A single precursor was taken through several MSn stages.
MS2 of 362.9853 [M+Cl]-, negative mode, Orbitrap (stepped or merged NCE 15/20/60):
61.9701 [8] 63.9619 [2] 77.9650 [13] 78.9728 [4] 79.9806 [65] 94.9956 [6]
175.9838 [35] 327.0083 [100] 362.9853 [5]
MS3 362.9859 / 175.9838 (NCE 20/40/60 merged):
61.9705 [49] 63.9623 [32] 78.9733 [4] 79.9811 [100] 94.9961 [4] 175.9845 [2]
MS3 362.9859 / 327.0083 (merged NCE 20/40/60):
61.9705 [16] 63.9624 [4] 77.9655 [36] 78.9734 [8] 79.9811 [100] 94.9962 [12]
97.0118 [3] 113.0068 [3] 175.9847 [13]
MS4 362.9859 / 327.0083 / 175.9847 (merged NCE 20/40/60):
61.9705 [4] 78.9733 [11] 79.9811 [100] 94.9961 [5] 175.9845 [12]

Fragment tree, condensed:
C10H11ClF3N2O3S2-, minus C5H5ClF3NO gives C5H6NO2S2-
C10H11ClF3N2O3S2-, minus ClH gives C10H10F3N2O3S2-, minus C5H4F3NO gives C5H6NO2S2-
1. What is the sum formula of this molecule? C10H11F3N2O3S2
2. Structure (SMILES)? NS(=O)(=O)c1ccc(CC(=O)NC2(C(F)(F)F)CC2)s1
